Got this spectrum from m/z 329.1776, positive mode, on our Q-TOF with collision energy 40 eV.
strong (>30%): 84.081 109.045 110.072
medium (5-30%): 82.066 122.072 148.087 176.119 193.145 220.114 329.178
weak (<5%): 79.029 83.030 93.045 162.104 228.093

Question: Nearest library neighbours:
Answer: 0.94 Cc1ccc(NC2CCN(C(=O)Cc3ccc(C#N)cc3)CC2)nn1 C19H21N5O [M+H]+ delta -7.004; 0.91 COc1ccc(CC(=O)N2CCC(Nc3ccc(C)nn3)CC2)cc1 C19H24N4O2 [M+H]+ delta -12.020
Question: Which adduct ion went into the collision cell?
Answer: [M+H]+
Question: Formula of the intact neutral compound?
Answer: C18H21FN4O
Question: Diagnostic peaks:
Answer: 109.045 = fluorobenzyl, 84.081 = tetrahydropyridinium (piperidine type)
Question: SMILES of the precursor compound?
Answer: Cc1ccc(NC2CCN(C(=O)Cc3cccc(F)c3)CC2)nn1
